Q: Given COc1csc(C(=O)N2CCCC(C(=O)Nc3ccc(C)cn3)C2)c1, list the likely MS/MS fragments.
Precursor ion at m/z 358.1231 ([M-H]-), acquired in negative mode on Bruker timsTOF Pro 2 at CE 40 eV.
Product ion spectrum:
107.0620 / 100% (C6H7N2-)
113.0069 / 66% (C5H5OS-)
97.9840 / 37%
182.0285 / 3% (C8H8NO2S-)
108.0590 / 2%
CCS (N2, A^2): 185.5
